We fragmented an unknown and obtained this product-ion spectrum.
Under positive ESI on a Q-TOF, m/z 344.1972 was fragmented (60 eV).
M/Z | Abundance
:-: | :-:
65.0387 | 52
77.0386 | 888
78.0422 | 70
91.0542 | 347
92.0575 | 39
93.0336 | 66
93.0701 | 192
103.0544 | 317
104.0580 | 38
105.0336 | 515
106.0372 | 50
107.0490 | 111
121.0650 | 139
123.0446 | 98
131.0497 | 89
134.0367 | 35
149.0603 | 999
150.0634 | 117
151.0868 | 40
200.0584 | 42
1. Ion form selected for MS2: [M+H]+
2. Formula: C19H25N3O3
3. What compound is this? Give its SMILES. CCN(Cc1cccc2c1OCCO2)C(=O)c1cc(C(C)C)n(C)n1
